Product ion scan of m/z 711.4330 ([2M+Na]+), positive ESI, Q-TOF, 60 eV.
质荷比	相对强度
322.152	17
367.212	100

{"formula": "C19H28N4O2", "rdbe": "8"}
